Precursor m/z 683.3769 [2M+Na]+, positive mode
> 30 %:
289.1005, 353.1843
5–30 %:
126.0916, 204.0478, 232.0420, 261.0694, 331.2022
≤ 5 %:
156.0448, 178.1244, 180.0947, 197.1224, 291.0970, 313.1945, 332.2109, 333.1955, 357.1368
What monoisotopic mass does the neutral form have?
330.1943
Give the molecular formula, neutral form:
C19H26N2O3
Annotate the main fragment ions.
353.1843 C19H26N2NaO3+; 178.1244 C11H16NO+; 126.0916 C7H12NO+
Proposed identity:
4-{hexahydro-1H-pyrrolo[2,1-c][1,4]oxazine-3-carbonyl}-2-methyl-2-phenylmorpholine
Structural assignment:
CC1(c2ccccc2)CN(C(=O)C2CN3CCCC3CO2)CCO1
Instrument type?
Bruker timsTOF Pro 2
Energy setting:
60 eV
CCS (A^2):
261.2
